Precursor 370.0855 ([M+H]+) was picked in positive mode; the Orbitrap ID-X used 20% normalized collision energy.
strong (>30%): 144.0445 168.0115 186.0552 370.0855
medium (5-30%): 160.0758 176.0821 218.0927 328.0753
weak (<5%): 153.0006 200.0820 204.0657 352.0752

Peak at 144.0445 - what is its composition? C9H6NO+
Deduce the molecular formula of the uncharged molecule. C18H15N3O4S
Sum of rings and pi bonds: 13
Annotated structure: s1c(C(=O)O)ccc1C(C)=NNC(=O)c1c(-c2ccccc2)noc1C
